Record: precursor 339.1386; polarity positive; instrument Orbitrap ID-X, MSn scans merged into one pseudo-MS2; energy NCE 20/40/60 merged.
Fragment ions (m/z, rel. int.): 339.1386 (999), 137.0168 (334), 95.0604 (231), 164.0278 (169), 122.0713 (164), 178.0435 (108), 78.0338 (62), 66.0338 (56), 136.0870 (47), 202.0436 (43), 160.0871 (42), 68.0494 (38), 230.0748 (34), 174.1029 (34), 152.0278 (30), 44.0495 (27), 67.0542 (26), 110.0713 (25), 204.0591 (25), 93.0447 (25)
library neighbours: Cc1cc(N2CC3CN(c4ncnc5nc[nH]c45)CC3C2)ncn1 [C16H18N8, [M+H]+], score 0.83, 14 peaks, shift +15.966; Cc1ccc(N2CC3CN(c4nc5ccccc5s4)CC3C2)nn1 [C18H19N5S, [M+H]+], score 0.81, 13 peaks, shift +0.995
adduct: [M+H]+
neutral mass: 338.1314
formula: C17H18N6S
groups: pyridine; pyrrolidine; thiazole; pyrimidine
smiles: Cc1cncnc1N1CC2CN(c3nc4cnccc4s3)CC2C1
